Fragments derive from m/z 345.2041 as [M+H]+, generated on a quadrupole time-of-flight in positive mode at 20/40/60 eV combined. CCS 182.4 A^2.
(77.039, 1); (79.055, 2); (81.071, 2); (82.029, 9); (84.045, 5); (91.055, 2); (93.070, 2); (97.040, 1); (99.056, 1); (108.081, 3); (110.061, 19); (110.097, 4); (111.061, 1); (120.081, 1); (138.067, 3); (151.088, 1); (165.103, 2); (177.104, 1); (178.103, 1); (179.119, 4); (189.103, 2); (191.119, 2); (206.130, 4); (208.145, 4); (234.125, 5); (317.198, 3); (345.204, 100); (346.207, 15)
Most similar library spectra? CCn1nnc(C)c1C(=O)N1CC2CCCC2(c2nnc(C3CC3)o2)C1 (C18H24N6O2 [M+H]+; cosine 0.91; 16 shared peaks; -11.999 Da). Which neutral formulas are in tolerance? C19H27F3O2 (+1.5 ppm), C22H29FS (-1.7 ppm), C17H24N6O2 (+2.2 ppm), C13H30ClFN4O3 (-6.5 ppm); 38 CHNOPSFCl formulas within 10 ppm. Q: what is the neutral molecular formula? C17H24N6O2. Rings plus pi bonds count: 9. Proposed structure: CCc1nnc(C23CCCC2CN(C(=O)c2c(C)nnn2CC)C3)o1.
